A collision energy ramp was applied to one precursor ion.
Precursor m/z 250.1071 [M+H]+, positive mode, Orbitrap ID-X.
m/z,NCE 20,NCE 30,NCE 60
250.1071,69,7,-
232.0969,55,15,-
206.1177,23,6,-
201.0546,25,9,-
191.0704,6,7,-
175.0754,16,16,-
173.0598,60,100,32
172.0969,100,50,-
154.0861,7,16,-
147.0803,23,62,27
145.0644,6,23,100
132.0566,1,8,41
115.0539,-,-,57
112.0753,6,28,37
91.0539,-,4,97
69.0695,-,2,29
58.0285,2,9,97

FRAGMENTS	232.0969 C13H14NO3+; 206.1177 C12H16NO2+; 201.0546 C12H9O3+; 175.0754 C11H11O2+; 173.0598 C11H9O2+; 147.0803 C10H11O+; 145.0644 C10H9O+; 132.0566 C9H8O+
FORMULA	C13H15NO4
SMILES	COc1cccc(C2C(C(=O)O)CC(=O)N2C)c1
